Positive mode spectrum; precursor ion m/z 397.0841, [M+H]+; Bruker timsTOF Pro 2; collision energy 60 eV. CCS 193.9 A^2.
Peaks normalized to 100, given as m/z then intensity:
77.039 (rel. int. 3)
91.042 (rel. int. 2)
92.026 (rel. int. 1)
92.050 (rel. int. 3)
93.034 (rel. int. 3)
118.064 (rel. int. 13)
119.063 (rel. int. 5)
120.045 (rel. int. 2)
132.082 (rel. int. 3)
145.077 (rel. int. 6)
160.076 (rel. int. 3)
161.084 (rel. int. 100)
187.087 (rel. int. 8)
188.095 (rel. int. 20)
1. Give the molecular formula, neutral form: C18H15F3N2O3S
2. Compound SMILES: Cc1nc(-c2cccc(NS(=O)(=O)c3ccc(C(F)(F)F)cc3)c2)oc1C
